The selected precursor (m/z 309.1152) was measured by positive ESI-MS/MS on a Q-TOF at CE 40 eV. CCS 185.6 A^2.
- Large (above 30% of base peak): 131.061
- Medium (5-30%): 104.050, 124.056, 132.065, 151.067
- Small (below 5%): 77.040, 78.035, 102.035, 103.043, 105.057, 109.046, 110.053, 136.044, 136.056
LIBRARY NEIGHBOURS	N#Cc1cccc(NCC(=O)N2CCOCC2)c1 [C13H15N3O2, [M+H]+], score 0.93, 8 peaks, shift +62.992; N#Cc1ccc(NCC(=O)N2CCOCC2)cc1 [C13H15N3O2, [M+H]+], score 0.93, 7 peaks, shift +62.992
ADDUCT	[M+H]+
FORMULA	C17H13FN4O
FRAGMENTS	151.067 C8H8FN2+, 136.044 C7H5FN2+
SMILES	Cc1ccc(-c2noc(CNc3ccc(C#N)cc3)n2)cc1F
